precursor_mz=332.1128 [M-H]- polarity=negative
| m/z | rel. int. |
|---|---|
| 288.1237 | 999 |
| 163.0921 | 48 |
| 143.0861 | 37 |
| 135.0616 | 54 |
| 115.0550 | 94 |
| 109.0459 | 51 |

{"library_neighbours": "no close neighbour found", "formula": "C18H20FNO2S", "groups": "carboxylic acid, tertiary amine, benzene ring, piperidine, thiophene, aryl fluoride", "name": "3-({4-[(2-fluorophenyl)methyl]piperidin-1-yl}methyl)thiophene-2-carboxylic acid", "smiles": "O=C(O)c1sccc1CN1CCC(Cc2ccccc2F)CC1", "instrument": "Bruker timsTOF Pro 2", "collision_energy": "20/40/60 eV combined", "ccs": "184.9"}
